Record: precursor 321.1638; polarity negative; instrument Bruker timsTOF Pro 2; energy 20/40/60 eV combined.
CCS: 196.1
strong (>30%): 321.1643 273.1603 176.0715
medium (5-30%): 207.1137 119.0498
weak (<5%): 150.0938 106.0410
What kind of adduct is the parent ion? [M-H]-
Identify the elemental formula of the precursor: C17H25N2O2S-
Which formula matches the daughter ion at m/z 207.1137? C11H15N2O2-
Suggest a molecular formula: C17H26N2O2S
Structure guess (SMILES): CSC1CCC(N(C)C(=O)NCCCc2ccc(O)cc2)C1
